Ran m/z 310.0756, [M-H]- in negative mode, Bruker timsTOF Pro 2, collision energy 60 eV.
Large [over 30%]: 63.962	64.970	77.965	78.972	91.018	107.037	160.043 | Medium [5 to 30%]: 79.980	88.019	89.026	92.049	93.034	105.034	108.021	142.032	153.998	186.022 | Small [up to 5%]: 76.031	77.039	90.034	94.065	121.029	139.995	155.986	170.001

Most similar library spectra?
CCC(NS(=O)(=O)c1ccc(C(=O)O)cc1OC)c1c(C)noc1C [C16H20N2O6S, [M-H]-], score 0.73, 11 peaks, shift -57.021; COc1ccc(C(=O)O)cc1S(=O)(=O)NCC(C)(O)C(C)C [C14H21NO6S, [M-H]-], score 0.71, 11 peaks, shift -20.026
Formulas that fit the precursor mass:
C14H17NO5S (+0.4 ppm), C9H15ClF5N3O (+1.6 ppm), C15H19ClNO2P (-4.2 ppm), C10H13N7O3S (+9.1 ppm), C20H10FN3 (-9.6 ppm); 54 CHNOPSFCl formulas within 10 ppm
Provide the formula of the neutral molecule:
C14H17NO5S
Structural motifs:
carboxylic acid, methoxy, sulfonamide, benzene ring
Inferred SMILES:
COc1cc(C(=O)O)ccc1S(=O)(=O)NCC=CC1CC1
